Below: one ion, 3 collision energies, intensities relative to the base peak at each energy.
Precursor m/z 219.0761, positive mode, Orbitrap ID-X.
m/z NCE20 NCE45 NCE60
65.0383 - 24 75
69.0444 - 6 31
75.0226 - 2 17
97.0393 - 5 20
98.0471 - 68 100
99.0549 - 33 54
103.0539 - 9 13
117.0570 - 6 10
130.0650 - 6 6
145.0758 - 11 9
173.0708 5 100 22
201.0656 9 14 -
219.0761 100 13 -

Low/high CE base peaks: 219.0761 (C11H11N2O3+) / 98.0471 (C4H6N2O+).
ADDUCT: [M+H]+
FRAGMENTS: 201.0656 C11H9N2O2+, 173.0708 C10H9N2O+, 145.0758 C9H9N2+, 99.0549 C4H7N2O+, 98.0471 C4H6N2O+, 97.0393 C4H5N2O+, 75.0226 C6H3+, 69.0444 C3H5N2+
FORMULA: C11H10N2O3
SMILES: Cn1ccnc1Oc1cccc(C(=O)O)c1
